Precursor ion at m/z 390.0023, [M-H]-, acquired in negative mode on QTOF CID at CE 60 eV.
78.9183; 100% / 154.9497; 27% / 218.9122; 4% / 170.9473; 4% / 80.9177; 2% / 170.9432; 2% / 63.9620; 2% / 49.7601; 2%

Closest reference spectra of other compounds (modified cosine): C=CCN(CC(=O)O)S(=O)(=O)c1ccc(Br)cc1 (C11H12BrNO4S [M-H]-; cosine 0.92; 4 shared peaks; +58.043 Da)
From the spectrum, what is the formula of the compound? C14H18BrNO5S
Fragmentation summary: 218.9122 C6H4BrO2S-, 154.9497 C6H4Br-, 78.9183 Br-
Functional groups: carboxylic acid; methoxy; sulfonamide; benzene ring; piperidine; aryl bromide
Structure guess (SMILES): COC1CCN(S(=O)(=O)c2ccc(C(=O)O)cc2Br)CC1C
